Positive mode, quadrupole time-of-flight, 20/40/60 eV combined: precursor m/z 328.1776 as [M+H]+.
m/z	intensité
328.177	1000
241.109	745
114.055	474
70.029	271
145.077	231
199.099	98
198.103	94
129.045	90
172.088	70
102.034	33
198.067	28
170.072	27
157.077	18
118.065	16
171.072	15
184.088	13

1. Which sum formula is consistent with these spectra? C17H21N5O2
2. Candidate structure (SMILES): O=C(N1CCOCC1)N1CCN(c2cnc3ccccc3n2)CC1
